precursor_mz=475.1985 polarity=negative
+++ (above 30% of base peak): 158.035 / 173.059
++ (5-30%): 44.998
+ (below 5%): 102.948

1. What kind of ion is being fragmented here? [M+HCOO]-
2. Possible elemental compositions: C25H26N4O3 (-0.4 ppm), C21H30F3N2O2P (+1.4 ppm), C12H31ClN10O3S (+3.1 ppm); 68 CHNOPSFCl formulas within 5 ppm
3. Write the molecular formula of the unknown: C25H26N4O3
4. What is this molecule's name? N-(4-{5-[1-(1-PHENYLCYCLOPROPANECARBONYL)PIPERIDIN-4-YL]-1,2,4-OXADIAZOL-3-YL}PHENYL)ACETAMIDE
5. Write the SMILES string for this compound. CC(=O)Nc1ccc(-c2noc(C3CCN(C(=O)C4(c5ccccc5)CC4)CC3)n2)cc1
6. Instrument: Orbitrap ID-X
7. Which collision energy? 60% (normalized)
